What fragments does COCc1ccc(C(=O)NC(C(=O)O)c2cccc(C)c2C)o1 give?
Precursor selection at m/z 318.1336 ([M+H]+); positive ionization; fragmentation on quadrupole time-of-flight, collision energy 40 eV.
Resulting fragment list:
91.0552;0.258
105.0708;0.089
107.0863;0.668
111.0449;0.628
115.0553;0.106
117.0705;0.491
124.0403;0.073
134.0974;0.074
135.0816;0.491
139.0397;1.000
145.0657;0.083
163.0764;0.306
Ion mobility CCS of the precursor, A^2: 258.5
